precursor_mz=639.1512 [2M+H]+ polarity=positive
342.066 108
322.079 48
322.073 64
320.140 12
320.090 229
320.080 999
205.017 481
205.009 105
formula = C15H14ClN3O3
precursor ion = C30H29Cl2N6O6+
smiles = O=C(O)C1CCN(C(=O)c2c[nH]nc2-c2cccc(Cl)c2)C1
name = 1-[3-(3-chlorophenyl)-1H-pyrazole-4-carbonyl]pyrrolidine-3-carboxylic acid
instrument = Bruker timsTOF Pro 2
collision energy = 40 eV
ccs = 233.4
